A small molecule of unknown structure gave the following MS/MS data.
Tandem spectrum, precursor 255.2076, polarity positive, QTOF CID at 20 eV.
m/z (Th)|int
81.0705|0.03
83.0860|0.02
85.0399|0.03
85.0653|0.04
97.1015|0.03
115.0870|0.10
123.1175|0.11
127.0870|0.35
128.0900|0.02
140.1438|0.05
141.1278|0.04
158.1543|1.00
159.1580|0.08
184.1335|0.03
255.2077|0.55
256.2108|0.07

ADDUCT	[M+H]+
NEUTRAL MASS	254.1994
FORMULA	C14H26N2O2
SMILES	CC(C)(C)C1OCCC1CNC(=O)NCC1CC1
